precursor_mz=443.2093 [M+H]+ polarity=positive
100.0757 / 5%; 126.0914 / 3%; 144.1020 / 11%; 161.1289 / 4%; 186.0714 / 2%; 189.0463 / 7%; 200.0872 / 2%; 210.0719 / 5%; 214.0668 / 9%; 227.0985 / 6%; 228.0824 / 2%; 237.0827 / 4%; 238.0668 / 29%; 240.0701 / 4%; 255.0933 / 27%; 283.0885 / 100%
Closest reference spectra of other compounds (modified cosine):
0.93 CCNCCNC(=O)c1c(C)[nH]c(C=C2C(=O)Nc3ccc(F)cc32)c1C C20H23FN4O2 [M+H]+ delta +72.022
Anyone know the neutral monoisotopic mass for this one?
442.2016
Assigned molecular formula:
C23H27FN4O4
Fragment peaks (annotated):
283.0885 C16H12FN2O2+, 255.0933 C15H12FN2O+, 238.0668 C15H9FNO+, 237.0827 C15H10FN2+, 227.0985 C14H12FN2+, 210.0719 C14H9FN+, 144.1020 C7H14NO2+, 100.0757 C5H10NO+
Notes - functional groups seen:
amide, lactam, alcohol, tertiary amine, benzene ring, morpholine, aryl fluoride
What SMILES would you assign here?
Cc1[nH]c(C=C2C(=O)Nc3ccc(F)cc32)c(C)c1C(=O)NCC(O)CN1CCOCC1
Which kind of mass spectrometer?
Orbitrap ID-X
Collision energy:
60% (normalized)
